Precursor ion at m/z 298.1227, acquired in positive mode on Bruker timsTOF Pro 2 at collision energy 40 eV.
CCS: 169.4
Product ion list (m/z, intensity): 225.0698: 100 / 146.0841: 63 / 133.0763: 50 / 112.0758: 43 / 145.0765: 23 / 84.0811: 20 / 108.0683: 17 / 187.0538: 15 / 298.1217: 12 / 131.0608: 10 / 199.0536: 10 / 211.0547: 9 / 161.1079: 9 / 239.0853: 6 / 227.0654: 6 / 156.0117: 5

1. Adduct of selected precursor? [M+H]+
2. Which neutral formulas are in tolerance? C21H15NO (+0.2 ppm), C8H14F3N7O2 (-2.3 ppm), C13H19N3O3S (+2.4 ppm), C11H16FN7S (-6.0 ppm), C13H22ClF2NS (+8.3 ppm); 31 CHNOPSFCl formulas within 10 ppm
3. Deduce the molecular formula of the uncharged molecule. C13H19N3O3S
4. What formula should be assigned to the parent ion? C13H20N3O3S+
5. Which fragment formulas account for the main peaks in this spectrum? 225.0698 C10H13N2O2S+; 146.0841 C9H10N2+; 145.0765 C9H9N2+; 133.0763 C8H9N2+; 112.0758 C6H10NO+
6. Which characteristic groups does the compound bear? lactam; sulfone; pyridine
7. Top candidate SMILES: CN1CC(N(C)c2ccc(S(C)(=O)=O)cn2)CCC1=O
8. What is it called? 5-[(5-methanesulfonylpyridin-2-yl)(methyl)amino]-1-methylpiperidin-2-one
